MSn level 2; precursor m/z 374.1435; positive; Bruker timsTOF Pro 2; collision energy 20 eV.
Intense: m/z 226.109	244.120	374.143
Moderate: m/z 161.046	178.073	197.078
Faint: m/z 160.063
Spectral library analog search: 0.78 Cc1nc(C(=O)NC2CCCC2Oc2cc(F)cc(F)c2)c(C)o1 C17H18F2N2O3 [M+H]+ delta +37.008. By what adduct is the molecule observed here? [M+H]+. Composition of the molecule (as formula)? C18H17F2N5O2. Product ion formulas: 226.109 C12H12N5+; 197.078 C11H11F2O+; 161.046 C7H5N4O+. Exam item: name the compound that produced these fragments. N-[(1S,2R)-2-(3,5-difluorophenoxy)cyclopentyl]-3-methyl-3H-[1,2,3]triazolo[4,5-b]pyridine-7-carboxamide. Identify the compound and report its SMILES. Cn1nnc2c(C(=O)NC3CCCC3Oc3cc(F)cc(F)c3)ccnc21.
